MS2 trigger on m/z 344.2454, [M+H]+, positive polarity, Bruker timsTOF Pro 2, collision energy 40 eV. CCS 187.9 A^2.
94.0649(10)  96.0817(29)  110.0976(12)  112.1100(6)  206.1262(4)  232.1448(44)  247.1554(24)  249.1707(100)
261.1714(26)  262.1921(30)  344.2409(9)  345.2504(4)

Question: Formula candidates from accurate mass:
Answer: C16H30FN5O2 (-0.7 ppm), C19H29N5O (+2.7 ppm), C13H31F2N5O3 (-4.0 ppm), C18H33NO5 (+6.6 ppm), C16H33N5OS (-7.2 ppm); 10 CHNOPSFCl formulas within 10 ppm
Question: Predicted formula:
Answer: C19H29N5O
Question: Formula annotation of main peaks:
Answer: 261.1714 C14H21N4O+; 249.1707 C13H21N4O+; 247.1554 C13H19N4O+; 232.1448 C13H18N3O+; 96.0817 C6H10N+
Question: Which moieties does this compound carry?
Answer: secondary amine, tertiary amine, piperidine, morpholine, pyrrolidine, pyrimidine
Question: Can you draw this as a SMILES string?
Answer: C(N1CCC(c2nccc(N3CCOCC3)n2)CC1)C12CNCC1C2
